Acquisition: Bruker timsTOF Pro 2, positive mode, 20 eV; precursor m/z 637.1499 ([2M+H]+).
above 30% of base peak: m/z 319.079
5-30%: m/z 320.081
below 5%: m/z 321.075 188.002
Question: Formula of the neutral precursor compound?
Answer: C12H18N2O4S2
Question: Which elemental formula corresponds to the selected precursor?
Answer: C24H37N4O8S4+
Question: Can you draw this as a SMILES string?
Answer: CCC1CN(C(=O)c2cc(S(N)(=O)=O)oc2C)CCS1
Question: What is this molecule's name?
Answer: 4-(2-ethylthiomorpholine-4-carbonyl)-5-methylfuran-2-sulfonamide
